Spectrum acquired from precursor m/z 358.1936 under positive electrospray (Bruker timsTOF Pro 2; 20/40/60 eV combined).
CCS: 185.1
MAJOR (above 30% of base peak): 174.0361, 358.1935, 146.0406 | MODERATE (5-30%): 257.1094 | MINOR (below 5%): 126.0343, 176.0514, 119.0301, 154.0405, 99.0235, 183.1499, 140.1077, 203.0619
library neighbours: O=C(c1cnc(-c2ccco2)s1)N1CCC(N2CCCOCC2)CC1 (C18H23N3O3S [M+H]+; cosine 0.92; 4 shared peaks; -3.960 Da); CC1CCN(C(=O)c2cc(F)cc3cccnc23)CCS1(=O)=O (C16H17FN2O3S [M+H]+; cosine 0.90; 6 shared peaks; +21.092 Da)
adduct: [M+H]+
neutral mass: 357.1853
candidate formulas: C10H25F2N9OS (-2.1 ppm), C20H24FN3O2 (+3.0 ppm), C23H23N3O (+6.2 ppm); 46 CHNOPSFCl formulas within 10 ppm
formula: C20H24FN3O2
fragments: 257.1094 C15H14FN2O+; 174.0361 C10H5FNO+; 146.0406 C9H5FN+; 126.0343 C9H4N+
groups: amide; tertiary amine; benzene ring; pyridine; piperidine; morpholine; aryl fluoride
smiles: CC1CN(C2CCN(C(=O)c3cnc4ccc(F)cc4c3)CC2)CCO1
